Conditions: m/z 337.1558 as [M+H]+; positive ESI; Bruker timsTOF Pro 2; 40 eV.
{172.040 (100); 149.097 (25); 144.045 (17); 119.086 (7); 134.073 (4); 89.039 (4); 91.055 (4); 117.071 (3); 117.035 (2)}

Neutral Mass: 336.1474
Formula: C20H20N2O3
Fragments: 172.040 C10H6NO2+; 149.097 C10H13O+; 144.045 C9H6NO+
Smiles: COc1cc(CCNC(=O)c2c[nH]c(=O)c3ccccc23)ccc1C
Name: N-[2-(3-methoxy-4-methylphenyl)ethyl]-1-oxo-1,2-dihydroisoquinoline-4-carboxamide
